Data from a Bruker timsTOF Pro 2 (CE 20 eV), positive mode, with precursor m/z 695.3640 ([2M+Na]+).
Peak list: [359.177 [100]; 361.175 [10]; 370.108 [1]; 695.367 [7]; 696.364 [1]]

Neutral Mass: 336.1871
Formula: C18H28N2O2S
